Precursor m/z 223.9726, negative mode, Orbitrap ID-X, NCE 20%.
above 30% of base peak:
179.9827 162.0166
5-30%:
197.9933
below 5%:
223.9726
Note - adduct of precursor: [M-H]-
Formula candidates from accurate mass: C5H8ClN3OS2 (+0.6 ppm), C6H3F3NO3P (-1.7 ppm), C7H3ClF3NO2 (-2.5 ppm), C10H2ClF2NO (+2.6 ppm), C8HF2N3OS (-4.3 ppm); 6 CHNOPSFCl formulas within 5 ppm
Formula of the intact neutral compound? C7H3ClF3NO2
Fragmentation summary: 179.9827 C6H2ClF3N-
Which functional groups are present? carboxylic acid; pyridine; trifluoromethyl; aryl chloride
Can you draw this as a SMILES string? O=C(O)c1ncc(C(F)(F)F)cc1Cl
